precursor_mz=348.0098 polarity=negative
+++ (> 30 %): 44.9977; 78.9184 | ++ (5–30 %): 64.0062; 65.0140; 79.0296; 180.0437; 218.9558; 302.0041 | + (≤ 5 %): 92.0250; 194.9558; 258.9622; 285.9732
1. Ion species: [M+HCOO]-
2. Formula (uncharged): C12H10BrN5
3. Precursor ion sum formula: C13H11BrN5O2-
4. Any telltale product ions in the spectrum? 78.9184 = bromide
5. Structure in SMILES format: c1nc(NC)c2cnn(-c3cccc(Br)c3)c2n1
6. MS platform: Orbitrap ID-X
7. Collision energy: 60% (normalized)
